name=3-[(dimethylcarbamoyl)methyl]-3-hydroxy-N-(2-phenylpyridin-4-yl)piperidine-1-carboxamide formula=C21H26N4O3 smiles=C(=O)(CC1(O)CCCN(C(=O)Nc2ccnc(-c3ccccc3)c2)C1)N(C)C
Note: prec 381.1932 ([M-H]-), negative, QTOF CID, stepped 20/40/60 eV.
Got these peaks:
- Major (> 30 %): 294.125
- Moderate (5–30 %): 169.077	363.184	381.193
- Minor (≤ 5 %): 195.056	251.118
